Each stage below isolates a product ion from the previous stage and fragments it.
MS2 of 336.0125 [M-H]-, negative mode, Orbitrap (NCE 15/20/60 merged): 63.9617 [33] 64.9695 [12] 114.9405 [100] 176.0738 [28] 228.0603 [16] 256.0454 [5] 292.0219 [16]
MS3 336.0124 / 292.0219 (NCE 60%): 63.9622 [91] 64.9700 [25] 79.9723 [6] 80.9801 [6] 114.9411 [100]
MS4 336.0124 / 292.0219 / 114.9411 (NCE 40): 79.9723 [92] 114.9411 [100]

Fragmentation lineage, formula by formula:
C12H15ClNO4S2-, minus CO2 gives C11H15ClNO2S2-, minus C7H15NO2S gives C4ClS-
FORMULA: C12H16ClNO4S2
SMILES: CC1CC(C)CN(S(=O)(=O)c2cc(C(=O)O)c(Cl)s2)C1
